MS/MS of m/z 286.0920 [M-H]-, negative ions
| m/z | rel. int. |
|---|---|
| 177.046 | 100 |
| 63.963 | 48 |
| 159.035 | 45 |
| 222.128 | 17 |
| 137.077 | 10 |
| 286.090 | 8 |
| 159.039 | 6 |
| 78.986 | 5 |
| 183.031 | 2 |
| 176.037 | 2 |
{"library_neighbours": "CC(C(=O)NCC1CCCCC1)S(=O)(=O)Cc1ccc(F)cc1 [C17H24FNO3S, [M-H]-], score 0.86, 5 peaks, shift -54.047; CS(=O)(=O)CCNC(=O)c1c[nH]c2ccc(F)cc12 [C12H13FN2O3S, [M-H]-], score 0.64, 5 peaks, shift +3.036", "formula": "C13H18FNO3S", "groups": "amide; sulfone; benzene ring; aryl fluoride", "smiles": "CCCNC(=O)C(C)S(=O)(=O)Cc1cccc(F)c1", "instrument": "Bruker timsTOF Pro 2", "collision_energy": "20 eV", "ccs": "162.2"}
